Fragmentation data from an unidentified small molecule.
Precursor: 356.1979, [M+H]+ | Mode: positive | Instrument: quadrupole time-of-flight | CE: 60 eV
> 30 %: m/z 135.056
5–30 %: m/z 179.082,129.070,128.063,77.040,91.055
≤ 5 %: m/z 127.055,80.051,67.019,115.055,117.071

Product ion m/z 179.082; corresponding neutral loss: C11H15NO
Molecular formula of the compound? C20H25N3O3
SMILES: COCC1(c2ccccc2)CN(C(=O)c2n[nH]c3c2CC(C)OC3C)C1
